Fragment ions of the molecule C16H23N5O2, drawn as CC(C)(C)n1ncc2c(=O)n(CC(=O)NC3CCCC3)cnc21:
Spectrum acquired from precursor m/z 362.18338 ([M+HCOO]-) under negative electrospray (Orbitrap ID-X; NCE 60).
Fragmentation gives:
44.99763 100
149.04610 16
191.09271 11
205.10825 13
